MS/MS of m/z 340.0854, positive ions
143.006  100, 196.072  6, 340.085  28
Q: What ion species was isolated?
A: [M+H]+
Q: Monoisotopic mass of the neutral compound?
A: 339.0786
Q: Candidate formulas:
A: C15H15ClFN3O3 (-1.4 ppm), C18H14ClN3O2 (+2.0 ppm), C16H19ClNO3P (-2.9 ppm); 43 CHNOPSFCl formulas within 5 ppm
Q: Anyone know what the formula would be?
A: C15H15ClFN3O3
Q: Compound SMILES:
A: CCCN(Cc1c(F)cccc1Cl)C(=O)c1cc(C(=O)O)[nH]n1
Q: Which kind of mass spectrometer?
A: Orbitrap ID-X
Q: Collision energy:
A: NCE 15
